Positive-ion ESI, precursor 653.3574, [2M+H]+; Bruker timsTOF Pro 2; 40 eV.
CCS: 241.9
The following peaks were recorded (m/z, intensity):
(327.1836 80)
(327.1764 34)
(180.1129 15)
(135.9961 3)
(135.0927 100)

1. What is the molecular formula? C18H22N4O2
2. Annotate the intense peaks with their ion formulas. 180.1129 C9H14N3O+, 135.0927 C8H11N2+
3. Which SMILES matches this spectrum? CN(C)c1ccc(CNC(=O)C2NCCOc3ccccc32)cn1
4. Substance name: N-{[6-(dimethylamino)pyridin-3-yl]methyl}-2,3,4,5-tetrahydro-1,4-benzoxazepine-5-carboxamide
